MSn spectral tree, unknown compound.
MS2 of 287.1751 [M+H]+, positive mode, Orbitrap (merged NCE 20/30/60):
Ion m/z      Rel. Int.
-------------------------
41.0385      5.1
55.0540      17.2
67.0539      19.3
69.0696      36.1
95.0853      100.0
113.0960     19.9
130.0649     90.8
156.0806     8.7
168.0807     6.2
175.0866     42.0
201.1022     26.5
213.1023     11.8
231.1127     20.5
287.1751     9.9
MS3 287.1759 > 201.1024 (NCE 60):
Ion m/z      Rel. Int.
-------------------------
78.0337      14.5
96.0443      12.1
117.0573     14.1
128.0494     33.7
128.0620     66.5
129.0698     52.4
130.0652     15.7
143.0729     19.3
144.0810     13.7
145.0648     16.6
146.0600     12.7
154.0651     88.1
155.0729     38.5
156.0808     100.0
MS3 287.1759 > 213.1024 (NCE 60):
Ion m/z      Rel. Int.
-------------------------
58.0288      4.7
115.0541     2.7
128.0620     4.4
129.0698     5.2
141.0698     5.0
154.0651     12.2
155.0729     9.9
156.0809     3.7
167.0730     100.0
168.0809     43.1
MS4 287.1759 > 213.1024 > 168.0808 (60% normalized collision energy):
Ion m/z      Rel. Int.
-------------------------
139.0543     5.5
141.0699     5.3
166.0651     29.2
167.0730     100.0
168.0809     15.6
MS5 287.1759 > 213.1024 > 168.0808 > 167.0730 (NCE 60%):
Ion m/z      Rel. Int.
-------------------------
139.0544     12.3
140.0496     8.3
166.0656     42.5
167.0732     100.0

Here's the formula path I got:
C17H23N2O2+ -(C5H10O)-> C12H13N2O+
C17H23N2O2+ -(C4H10O)-> C13H13N2O+ -(CH3NO)-> C12H10N+ -(H)-> C12H9N+
Question: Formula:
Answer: C17H22N2O2
Question: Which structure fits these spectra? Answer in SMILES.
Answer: CC1(C)CC(NC(=O)Cn2ccc3ccccc32)CCO1
